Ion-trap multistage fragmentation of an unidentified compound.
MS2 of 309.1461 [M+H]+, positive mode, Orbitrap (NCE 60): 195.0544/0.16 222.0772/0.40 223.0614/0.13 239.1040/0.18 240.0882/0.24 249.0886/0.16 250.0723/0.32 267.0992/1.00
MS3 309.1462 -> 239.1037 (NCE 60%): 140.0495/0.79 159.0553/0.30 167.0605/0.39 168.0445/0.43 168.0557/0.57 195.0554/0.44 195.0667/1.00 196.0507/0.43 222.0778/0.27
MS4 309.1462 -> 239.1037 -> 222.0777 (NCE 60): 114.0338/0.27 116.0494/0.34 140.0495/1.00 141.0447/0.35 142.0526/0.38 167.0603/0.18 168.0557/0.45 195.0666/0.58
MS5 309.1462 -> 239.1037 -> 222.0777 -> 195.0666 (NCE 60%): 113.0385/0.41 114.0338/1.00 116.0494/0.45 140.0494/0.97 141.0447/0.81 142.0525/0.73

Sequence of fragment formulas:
C16H17N6O+ -(C4H6O)-> C12H11N6+ -(H3N)-> C12H8N5+ -(CHN)-> C11H7N4+
Question: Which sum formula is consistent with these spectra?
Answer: C16H16N6O
Question: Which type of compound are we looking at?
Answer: Hydroxyindoles
Question: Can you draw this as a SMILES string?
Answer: CC(C)n1nc(-c2cc3cc(O)ccc3[nH]2)c2c(N)ncnc21
